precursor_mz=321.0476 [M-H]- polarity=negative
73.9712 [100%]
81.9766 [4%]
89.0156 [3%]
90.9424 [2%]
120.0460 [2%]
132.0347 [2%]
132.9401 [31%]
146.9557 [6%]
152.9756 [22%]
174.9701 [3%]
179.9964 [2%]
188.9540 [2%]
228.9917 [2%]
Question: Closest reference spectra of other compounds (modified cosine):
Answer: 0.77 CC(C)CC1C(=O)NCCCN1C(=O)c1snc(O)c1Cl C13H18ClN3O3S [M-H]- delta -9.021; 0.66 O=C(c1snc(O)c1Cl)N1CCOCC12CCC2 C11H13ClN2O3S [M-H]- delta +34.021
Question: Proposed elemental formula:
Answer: C15H15ClN2O2S
Question: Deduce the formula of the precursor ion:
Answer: C15H14ClN2O2S-
Question: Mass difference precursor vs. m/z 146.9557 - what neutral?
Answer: C11H12NO
Question: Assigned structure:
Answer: c1cccc(CCN(CC=C)C(=O)c2snc(O)c2Cl)c1
Question: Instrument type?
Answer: Bruker timsTOF Pro 2
Question: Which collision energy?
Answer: 60 eV
Question: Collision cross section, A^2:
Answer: 175.7
